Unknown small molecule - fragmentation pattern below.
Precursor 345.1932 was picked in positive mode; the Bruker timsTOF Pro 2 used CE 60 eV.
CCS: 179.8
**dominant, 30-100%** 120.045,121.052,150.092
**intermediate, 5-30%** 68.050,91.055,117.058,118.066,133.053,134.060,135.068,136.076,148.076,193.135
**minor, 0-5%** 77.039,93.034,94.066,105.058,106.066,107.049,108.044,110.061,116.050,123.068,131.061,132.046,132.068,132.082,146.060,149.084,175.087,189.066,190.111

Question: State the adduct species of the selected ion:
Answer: [M+H]+
Question: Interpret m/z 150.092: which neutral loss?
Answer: C9H13N3O2
Question: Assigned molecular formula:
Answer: C18H24N4O3
Question: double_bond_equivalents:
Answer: 9
Question: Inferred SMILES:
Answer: COc1ccccc1N1CCN(C(=O)NCc2c(C)noc2C)CC1
Question: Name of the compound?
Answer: N-[(3,5-dimethyl-1,2-oxazol-4-yl)methyl]-4-(2-methoxyphenyl)piperazine-1-carboxamide
